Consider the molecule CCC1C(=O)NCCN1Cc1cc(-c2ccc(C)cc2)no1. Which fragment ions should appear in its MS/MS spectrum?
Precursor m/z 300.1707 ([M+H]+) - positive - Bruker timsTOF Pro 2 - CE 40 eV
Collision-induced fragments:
dominant: 229.134 [C14H17N2O+], 187.124 [C12H15N2+], 172.113, 172.076 [C11H10NO+], 144.081 [C10H10N+], 113.108 [C6H13N2+], 84.082 [C5H10N+] | intermediate: 215.119 [C13H15N2O+], 189.103 [C11H13N2O+], 185.109 [C12H13N2+], 172.100 [C11H12N2+], 158.097, 132.081 [C9H10N+], 118.067 [C8H8N+], 96.082 [C6H10N+], 91.055 [C7H7+]
CCS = 179.7
